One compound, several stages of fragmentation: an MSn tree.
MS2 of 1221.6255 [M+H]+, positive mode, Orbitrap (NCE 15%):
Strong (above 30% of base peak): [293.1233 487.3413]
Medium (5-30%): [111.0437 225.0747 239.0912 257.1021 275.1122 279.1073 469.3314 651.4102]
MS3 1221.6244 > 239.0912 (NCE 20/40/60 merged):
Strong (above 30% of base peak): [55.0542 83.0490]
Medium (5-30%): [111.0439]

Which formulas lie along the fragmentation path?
C59H97O26+ -(C47H82O21)-> C12H15O5+
formula	C59H96O26
class	Terpene glycosides
np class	Terpenoids > Triterpenoids > Oleanane triterpenoids
smiles	CC1OC(OC2C(O)COC(OC3C(C)OC(OC4C(OC(=O)C56CCC(C)(C)CC5C5=CCC7C8(C)CC(O)C(OC9OC(C)C(O)C(O)C9O)C(C)(CO)C8CCC7(C)C5(C)CC6O)OC(C)C(O)C4O)C(O)C3O)C2O)C(O)C(O)C1O
